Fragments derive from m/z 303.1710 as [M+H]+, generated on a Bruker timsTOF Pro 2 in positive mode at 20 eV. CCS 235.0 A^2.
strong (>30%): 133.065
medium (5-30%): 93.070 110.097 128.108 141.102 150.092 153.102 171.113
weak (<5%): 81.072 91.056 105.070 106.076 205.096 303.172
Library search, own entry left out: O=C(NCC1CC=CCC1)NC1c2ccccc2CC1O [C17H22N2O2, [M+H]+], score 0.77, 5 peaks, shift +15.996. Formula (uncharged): C17H22N2O3. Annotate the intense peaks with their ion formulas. 171.113 C8H15N2O2+, 153.102 C8H13N2O+, 150.092 C9H12NO+, 133.065 C9H9O+, 93.070 C7H9+. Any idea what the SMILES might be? O=C(NCCC1=CCOCC1)NC1c2ccccc2CC1O. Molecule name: 1-[2-(3,6-dihydro-2H-pyran-4-yl)ethyl]-3-(2-hydroxy-2,3-dihydro-1H-inden-1-yl)urea.
